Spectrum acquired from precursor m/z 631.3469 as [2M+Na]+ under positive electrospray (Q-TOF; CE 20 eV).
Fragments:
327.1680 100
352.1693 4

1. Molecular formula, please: C17H24N2O3
2. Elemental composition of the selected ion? C34H48N4NaO6+
